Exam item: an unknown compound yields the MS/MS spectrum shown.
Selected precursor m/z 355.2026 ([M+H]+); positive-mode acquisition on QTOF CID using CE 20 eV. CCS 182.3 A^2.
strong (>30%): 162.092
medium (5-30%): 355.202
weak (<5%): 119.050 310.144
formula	C21H26N2O3
groups	amide, methoxy, tertiary amine, benzene ring, morpholine
smiles	O=C(c1ccccc1CN(C)C)N1CCOC(c2cccc(OC)c2)C1
name	({2-[2-(3-methoxyphenyl)morpholine-4-carbonyl]phenyl}methyl)dimethylamine
